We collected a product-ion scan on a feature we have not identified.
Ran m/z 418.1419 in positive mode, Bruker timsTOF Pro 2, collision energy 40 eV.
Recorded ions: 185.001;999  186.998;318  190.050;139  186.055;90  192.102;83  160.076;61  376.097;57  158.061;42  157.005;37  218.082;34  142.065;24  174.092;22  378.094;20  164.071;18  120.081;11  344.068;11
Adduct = [M+H]+
Neutral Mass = 417.1343
Precursor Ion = C22H25ClNO5+
Fragments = 190.050 C10H8NO3+, 186.055 C11H8NO2+, 185.001 C8H6ClO3+
Formula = C22H24ClNO5
Rdbe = 11
Groups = ester, amide, methoxy, benzene ring, aryl chloride
Name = methyl 1-[3-chloro-5-methoxy-4-(propan-2-yloxy)benzoyl]-1,2,3,4-tetrahydroquinoline-5-carboxylate
Smiles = COC(=O)c1cccc2c1CCCN2C(=O)c1cc(Cl)c(OC(C)C)c(OC)c1
